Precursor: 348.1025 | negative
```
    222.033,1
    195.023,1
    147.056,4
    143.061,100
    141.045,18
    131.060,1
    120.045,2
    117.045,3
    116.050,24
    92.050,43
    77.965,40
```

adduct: [M-H]-
formula: C16H19N3O4S
smiles: CC1(C(=O)O)CCCC1NS(=O)(=O)c1cnn(-c2ccccc2)c1
instrument: Bruker timsTOF Pro 2
collision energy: 60 eV
ccs: 176.7
